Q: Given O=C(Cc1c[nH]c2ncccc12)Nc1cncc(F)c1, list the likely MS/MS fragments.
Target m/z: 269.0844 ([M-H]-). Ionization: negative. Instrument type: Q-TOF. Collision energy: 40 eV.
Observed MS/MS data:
intense, 30-100%:
111.0363 [C5H4FN2-], 129.0454 [C8H5N2-]
moderate, 5-30%:
131.0620 [C8H7N2-], 137.0155 [C6H2FN2O-], 157.0399 [C9H5N2O-]
faint, 0-5%:
117.0450 [C7H5N2-], 151.0305
